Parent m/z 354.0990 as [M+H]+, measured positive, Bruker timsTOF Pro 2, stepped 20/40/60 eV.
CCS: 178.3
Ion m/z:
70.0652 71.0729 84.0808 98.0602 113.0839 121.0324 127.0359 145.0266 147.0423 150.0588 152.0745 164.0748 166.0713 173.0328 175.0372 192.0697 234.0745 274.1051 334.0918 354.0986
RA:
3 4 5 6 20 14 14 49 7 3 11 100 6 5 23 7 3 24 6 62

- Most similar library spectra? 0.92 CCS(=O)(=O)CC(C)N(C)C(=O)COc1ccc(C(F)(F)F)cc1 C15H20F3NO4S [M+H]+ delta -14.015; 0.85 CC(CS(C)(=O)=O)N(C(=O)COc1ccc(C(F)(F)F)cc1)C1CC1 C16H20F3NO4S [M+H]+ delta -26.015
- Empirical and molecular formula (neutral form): C14H18F3NO4S
- Which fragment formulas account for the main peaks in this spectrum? 274.1051 C13H15F3NO2+, 164.0748 C6H14NO2S+, 145.0266 C7H4F3+
- Substructures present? amide; sulfone; benzene ring; trifluoromethyl
- What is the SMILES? CC(CS(C)(=O)=O)N(C)C(=O)COc1ccc(C(F)(F)F)cc1
